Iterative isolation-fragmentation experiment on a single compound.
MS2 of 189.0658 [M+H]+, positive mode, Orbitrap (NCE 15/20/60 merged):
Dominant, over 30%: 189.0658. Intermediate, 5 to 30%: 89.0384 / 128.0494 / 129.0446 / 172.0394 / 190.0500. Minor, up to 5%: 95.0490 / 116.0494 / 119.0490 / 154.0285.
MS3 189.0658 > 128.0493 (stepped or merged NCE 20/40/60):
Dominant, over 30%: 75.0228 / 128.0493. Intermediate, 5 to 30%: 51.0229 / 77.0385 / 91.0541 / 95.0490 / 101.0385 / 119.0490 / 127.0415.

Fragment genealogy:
C10H9N2O2+ -(CH3NO2)-> C9H6N+
FORMULA	C10H8N2O2
SMILES	Nc1nccc2cc(C(=O)O)ccc12
